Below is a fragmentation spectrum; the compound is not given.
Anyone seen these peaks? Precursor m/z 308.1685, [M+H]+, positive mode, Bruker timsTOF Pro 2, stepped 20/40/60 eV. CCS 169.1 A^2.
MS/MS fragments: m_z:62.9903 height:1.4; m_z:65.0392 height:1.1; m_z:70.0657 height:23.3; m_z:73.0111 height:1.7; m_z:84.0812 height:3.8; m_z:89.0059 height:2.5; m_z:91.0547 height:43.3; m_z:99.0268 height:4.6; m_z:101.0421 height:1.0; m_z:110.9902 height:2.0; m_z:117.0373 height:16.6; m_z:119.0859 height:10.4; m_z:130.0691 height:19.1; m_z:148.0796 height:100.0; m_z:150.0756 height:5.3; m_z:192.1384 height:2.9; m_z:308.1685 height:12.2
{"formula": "C17H25NO2S", "smiles": "c1(C(CC)CC(=O)N(C)C2CCS(=O)CC2)ccccc1", "name": "N-methyl-N-(1-oxo-1lambda4-thian-4-yl)-3-phenylpentanamide"}
